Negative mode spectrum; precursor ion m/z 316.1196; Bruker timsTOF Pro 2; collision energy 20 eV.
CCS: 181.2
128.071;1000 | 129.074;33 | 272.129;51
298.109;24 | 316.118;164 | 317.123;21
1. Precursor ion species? [M-H]-
2. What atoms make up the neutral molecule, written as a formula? C17H19NO5
3. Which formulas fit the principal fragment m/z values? 272.129 C16H18NO3-, 128.071 C6H10NO2-
4. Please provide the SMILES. COc1ccc2c(CC(=O)N3CCCCC3C(=O)O)coc2c1
